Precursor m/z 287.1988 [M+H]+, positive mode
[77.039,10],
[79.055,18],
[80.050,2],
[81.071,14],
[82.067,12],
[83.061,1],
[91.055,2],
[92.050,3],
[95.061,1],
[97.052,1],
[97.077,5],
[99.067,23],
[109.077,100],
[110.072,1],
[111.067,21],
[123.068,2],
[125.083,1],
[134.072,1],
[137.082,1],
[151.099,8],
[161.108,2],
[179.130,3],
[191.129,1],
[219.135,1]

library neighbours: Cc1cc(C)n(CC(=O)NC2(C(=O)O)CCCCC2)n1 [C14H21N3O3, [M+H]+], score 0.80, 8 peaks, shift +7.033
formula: C15H22N6
fragments: 111.067 C4H7N4+, 109.077 C6H9N2+, 79.055 C6H7+
name: 2-{5-[(3,5-dimethyl-1H-pyrazol-1-yl)methyl]-4-methyl-4H-1,2,4-triazol-3-yl}-2-azabicyclo[2.2.1]heptane
smiles: Cc1cc(C)n(Cc2nnc(N3CC4CCC3C4)n2C)n1
instrument: Bruker timsTOF Pro 2
collision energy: 60 eV
ccs: 170.1
